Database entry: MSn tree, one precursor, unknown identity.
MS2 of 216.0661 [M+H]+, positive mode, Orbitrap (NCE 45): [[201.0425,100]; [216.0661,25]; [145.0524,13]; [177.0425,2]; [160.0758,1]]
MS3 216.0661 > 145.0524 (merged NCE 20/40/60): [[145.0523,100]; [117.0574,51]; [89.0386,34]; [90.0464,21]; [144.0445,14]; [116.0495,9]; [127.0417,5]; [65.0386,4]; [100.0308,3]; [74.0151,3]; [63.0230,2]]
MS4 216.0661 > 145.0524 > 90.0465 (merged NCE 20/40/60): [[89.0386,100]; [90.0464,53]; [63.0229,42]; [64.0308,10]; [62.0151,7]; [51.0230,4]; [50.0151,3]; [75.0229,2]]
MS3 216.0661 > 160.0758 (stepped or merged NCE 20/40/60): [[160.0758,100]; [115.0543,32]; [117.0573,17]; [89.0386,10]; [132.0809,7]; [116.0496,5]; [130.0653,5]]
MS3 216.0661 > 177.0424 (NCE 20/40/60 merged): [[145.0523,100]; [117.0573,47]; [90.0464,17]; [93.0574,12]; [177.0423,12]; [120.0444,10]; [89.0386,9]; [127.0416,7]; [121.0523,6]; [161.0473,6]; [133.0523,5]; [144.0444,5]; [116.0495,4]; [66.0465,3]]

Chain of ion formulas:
C12H10NO3+ -(C2O2)-> C10H10NO+
C12H10NO3+ -(C3H3)-> C9H7NO3+
What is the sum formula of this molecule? C12H9NO3. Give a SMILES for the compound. COc1c2ccoc2nc2c(O)cccc12. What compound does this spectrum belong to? Robustine.
